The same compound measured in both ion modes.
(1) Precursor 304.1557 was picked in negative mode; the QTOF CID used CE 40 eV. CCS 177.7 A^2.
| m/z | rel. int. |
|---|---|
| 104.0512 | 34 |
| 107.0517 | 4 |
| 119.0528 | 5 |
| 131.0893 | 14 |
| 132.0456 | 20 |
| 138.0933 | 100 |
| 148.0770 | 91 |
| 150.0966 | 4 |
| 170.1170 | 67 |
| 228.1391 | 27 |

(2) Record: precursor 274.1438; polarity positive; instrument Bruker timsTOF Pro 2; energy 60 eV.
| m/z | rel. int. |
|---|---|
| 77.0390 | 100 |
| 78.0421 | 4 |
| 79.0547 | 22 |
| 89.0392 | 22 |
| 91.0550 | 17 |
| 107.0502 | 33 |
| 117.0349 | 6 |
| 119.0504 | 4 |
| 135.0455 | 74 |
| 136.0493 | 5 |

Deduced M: 305.1630 from 304.1557 as [M-H]-; 305.1627 from 274.1438 as [M+H-CH3OH]+.
FORMULA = C17H23NO4
FRAGMENTS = from the [M+H-CH3OH]+ precursor, 135.0455 C8H7O2+; 107.0502 C7H7O+; 89.0392 C7H5+; 79.0547 C6H7+; 77.0390 C6H5+
SMILES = COC1CCCC(CC(=O)NCc2cccc(C(=O)O)c2)C1
